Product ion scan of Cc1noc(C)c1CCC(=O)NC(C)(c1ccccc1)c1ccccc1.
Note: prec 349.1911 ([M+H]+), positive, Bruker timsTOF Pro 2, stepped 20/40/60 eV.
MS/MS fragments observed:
# intense, 30-100%
181.1026 [C14H13+]
# moderate, 5-30%
103.0553 [C8H7+],165.0709 [C13H9+],166.0787 [C13H10+],169.0978 [C8H13N2O2+],179.0862 [C14H11+],349.1918 [C22H25N2O2+]
# faint, 0-5%
77.0397 [C6H5+],110.0610 [C6H8NO+],153.0707,178.0786 [C14H10+]
CCS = 183.4
